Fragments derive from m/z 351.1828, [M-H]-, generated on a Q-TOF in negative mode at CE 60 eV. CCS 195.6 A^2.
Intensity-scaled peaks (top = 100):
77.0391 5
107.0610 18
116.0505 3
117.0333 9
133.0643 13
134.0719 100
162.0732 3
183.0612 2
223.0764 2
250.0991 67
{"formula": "C20H24N4O2", "smiles": "c1(NC(=O)C(c2ccccc2)N2CCC(O)CC2)cnc(C2CC2)nc1", "name": "N-(2-cyclopropylpyrimidin-5-yl)-2-(4-hydroxypiperidin-1-yl)-2-phenylacetamide"}
